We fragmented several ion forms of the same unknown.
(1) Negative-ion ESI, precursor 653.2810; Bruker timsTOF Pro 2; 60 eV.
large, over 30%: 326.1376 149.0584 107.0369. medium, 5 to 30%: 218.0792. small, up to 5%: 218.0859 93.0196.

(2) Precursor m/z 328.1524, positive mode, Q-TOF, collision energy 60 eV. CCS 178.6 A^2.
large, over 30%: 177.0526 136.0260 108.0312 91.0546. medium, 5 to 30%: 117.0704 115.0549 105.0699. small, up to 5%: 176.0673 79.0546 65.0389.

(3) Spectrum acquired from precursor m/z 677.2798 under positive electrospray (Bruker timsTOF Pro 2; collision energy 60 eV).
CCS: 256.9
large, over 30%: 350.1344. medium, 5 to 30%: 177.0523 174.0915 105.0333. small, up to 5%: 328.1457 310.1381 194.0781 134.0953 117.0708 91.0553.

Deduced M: 327.1441 from 653.2810 as [2M-H]-; 327.1451 from 328.1524 as [M+H]+; 327.1453 from 677.2798 as [2M+Na]+.
Question: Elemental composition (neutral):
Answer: C15H17N7O2
Question: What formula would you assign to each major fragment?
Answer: from the [M+H]+ precursor, 177.0526 C6H5N6O+; 117.0704 C9H9+; 115.0549 C9H7+; 105.0699 C8H9+; 91.0546 C7H7+
Question: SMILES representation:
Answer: Cc1nc(C(=O)NC(CO)Cc2ccccc2)nn1-c1nnc[nH]1
Question: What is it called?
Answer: N-(1-hydroxy-3-phenylpropan-2-yl)-5-methyl-1-(4H-1,2,4-triazol-3-yl)-1H-1,2,4-triazole-3-carboxamide
